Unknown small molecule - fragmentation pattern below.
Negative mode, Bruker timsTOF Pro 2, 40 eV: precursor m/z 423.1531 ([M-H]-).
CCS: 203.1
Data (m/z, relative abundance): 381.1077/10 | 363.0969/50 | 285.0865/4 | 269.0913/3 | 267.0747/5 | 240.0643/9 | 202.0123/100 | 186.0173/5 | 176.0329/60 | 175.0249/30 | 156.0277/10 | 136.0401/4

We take [M-H]-, so the intact neutral weighs 423.1531 + 1.0073 = 424.1604 Da.
Mass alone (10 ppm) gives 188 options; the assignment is C21H23F3N2O4, error -1.5 ppm, RDBE 10.
Fragment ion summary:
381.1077 C18H16F3N2O4-, loss of propene (C3H6)
363.0969 C18H14F3N2O3-, loss of C3H8O
267.0747 C13H10F3N2O-, loss of C8H12O3
240.0643 C12H9F3NO-, loss of C9H13NO3
202.0123 C8H3F3NO2-, loss of C13H19NO2
176.0329 C7H5F3NO-, loss of C14H17NO3
175.0249 C7H4F3NO-, loss of C14H18NO3
Substructures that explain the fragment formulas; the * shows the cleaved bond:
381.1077 *Oc1ccc(C(F)(F)F)cc1NC(=O)C1CCN(C(=O)c2ccco2)CC1
363.0969 *c1ccc(C(F)(F)F)cc1NC(=O)C1CCN(C(=O)c2ccco2)CC1
267.0747 *c1ccc(C(F)(F)F)cc1NC(=O)C1CCN(*)CC1
202.0123 *Oc1ccc(C(F)(F)F)cc1NC(*)=O
Structure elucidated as CCCOc1ccc(C(F)(F)F)cc1NC(=O)C1CCN(C(=O)c2ccco2)CC1; its formula is C21H23F3N2O4.
